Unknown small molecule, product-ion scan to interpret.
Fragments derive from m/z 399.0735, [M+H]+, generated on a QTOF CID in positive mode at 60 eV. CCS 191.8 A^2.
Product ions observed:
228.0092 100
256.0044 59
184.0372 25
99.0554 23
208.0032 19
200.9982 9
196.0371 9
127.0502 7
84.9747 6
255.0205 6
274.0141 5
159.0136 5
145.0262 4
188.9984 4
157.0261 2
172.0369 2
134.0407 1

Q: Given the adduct [M+H]+, what is the neutral mass? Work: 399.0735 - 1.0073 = 398.0662 Da.
Formula: C16H13F3N4O3S, +0.4 ppm, RDBE 11 (one of 240 candidates at 10 ppm).
Proposed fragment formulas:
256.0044 C11H5F3NOS+, loss of C5H9N3O2
145.0262 C7H4F3+, loss of C9H10N4O3S
127.0502 C5H7N2O2+, loss of C11H7F3N2OS
99.0554 C4H7N2O+, loss of C12H7F3N2O2S
Parts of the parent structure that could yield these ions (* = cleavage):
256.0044 *C(=O)c1csc(-c2cccc(C(F)(F)F)c2)n1
145.0262 *c1cccc(C(F)(F)F)c1
127.0502 *CCN1C(=O)CNC1=O
The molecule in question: N-[2-(2,5-dioxoimidazolidin-1-yl)ethyl]-2-[3-(trifluoromethyl)phenyl]-1,3-thiazole-4-carboxamide (C16H13F3N4O3S), SMILES O=C(NCCN1C(=O)CNC1=O)c1csc(-c2cccc(C(F)(F)F)c2)n1.
